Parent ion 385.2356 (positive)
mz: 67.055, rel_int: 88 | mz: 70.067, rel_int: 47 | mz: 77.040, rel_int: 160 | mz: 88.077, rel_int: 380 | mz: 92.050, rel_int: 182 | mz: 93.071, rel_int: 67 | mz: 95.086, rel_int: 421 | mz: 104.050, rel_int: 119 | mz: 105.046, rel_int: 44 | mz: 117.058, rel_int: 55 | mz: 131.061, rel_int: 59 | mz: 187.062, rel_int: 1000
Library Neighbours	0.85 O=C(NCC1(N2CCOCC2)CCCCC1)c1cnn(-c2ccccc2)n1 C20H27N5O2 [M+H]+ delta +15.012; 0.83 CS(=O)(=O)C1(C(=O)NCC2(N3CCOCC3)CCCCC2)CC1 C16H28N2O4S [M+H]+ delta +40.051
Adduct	[M+H]+
Formula	C20H28N6O2
Precursor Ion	C20H29N6O2+
Fragments	187.062 C9H7N4O+, 95.086 C7H11+, 88.077 C4H10NO+
Diagnostic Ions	77.040 = phenyl
Smiles	O=C(NCC1(N2CCOCC2)CCCCC1)Nc1cnn(-c2ccccc2)n1
Instrument	Bruker timsTOF Pro 2
Collision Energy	60 eV
Ccs	193.0
